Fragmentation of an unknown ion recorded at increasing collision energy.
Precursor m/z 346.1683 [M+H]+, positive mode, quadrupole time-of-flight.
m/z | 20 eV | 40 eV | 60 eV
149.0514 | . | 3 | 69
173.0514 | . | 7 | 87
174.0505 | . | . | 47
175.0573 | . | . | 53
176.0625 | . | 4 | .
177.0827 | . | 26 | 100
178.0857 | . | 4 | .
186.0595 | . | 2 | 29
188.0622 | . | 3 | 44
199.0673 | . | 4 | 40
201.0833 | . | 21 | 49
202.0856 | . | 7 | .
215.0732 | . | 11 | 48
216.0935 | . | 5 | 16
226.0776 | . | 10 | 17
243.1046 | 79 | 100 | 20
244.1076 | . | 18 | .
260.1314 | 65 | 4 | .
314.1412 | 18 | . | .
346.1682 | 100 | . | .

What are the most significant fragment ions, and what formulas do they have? 314.1412 C16H17FN5O+; 260.1314 C13H15FN5+; 243.1046 C13H12FN4+; 226.0776 C13H9FN3+; 216.0935 C12H11FN3+; 215.0732 C11H8FN4+; 201.0833 C12H10FN2+; 199.0673 C12H8FN2+
So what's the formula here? C17H20FN5O2
Elucidated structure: Nc1c(C#N)c(CCCNC(=O)CCOC)nn1-c1ccc(F)cc1
